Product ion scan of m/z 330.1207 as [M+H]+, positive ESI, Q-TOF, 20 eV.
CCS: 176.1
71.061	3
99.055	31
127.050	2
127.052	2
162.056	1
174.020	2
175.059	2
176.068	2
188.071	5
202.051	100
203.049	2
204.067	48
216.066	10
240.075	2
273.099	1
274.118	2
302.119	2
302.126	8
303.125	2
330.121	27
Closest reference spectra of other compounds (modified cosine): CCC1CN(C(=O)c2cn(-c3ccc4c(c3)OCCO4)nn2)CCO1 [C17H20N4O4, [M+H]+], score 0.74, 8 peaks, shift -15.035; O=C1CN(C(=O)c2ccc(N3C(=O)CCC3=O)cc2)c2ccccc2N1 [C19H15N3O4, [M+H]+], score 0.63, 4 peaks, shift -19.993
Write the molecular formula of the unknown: C15H15N5O4
Assign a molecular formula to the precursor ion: C15H16N5O4+
Which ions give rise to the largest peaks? 302.126 C14H16N5O3+, 99.055 C4H7N2O+
What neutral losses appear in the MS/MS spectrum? CO (carbon monoxide) to 302.126
Structure, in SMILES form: O=C1CN(C(=O)c2cn(-c3ccc4c(c3)OCCO4)nn2)CCN1
Q: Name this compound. 4-[1-(2,3-dihydro-1,4-benzodioxin-6-yl)-1H-1,2,3-triazole-4-carbonyl]piperazin-2-one
